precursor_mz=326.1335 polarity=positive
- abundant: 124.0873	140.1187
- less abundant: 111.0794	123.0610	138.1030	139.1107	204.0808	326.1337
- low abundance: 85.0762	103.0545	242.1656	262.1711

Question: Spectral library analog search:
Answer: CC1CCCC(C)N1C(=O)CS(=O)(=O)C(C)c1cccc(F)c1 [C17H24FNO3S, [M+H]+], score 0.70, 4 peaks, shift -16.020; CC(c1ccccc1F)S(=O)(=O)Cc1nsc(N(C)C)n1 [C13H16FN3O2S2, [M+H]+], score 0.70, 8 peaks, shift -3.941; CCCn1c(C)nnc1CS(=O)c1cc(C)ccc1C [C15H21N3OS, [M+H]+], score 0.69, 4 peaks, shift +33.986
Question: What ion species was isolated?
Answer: [M+H]+
Question: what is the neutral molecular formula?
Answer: C15H20FN3O2S
Question: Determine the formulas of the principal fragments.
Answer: 140.1187 C7H14N3+; 138.1030 C7H12N3+; 124.0873 C6H10N3+
Question: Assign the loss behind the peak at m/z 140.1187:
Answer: C8H7FO2S
Question: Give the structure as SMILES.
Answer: CC(C)c1nnc(CS(=O)(=O)C(C)c2ccc(F)cc2)n1C
Question: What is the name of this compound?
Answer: 3-{[1-(4-fluorophenyl)ethanesulfonyl]methyl}-4-methyl-5-(propan-2-yl)-4H-1,2,4-triazole
Question: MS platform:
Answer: Bruker timsTOF Pro 2
Question: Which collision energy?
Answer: 20/40/60 eV combined
Question: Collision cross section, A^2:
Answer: 174.4
